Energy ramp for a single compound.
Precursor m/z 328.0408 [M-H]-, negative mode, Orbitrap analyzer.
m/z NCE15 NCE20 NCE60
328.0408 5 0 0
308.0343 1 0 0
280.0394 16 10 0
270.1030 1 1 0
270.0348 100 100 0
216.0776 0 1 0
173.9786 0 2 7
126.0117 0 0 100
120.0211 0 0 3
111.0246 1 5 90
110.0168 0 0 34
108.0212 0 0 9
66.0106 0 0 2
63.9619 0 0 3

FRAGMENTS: 280.0394 C11H10N3O4S-, 270.0348 C10H9FN3O3S-, 111.0246 C6H4FO-
FORMULA: C12H12FN3O5S
SMILES: Cn1ccc(NS(=O)(=O)c2ccc(OCC(=O)O)c(F)c2)n1
NAME: 2-{2-fluoro-4-[(1-methyl-1H-pyrazol-3-yl)sulfamoyl]phenoxy}acetic acid
